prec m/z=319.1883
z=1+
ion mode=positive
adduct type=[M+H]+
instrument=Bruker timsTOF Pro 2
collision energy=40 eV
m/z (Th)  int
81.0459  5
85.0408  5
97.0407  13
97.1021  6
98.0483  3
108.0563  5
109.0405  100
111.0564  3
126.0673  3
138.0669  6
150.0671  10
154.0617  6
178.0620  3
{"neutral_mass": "318.1804", "precursor_ion": "C15H23N6O2+", "fragments": "150.0671 C7H8N3O+; 109.0405 C5H5N2O+; 97.0407 C4H5N2O+", "formula": "C15H22N6O2", "rdbe": "8", "groups": "amide", "smiles": "Cc1nnc(Cn2nnc(C(=O)NC(C)C3CCCC3)c2C)o1"}
